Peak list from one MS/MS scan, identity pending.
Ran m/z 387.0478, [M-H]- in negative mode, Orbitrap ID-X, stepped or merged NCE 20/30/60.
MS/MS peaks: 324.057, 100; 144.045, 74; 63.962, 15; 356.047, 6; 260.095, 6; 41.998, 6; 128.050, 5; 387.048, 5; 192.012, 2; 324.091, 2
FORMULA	C18H16N2O4S2
SMILES	C[S+]([O-])Cc1cccc(C(=O)NS(=O)(=O)c2cccc3ncccc23)c1
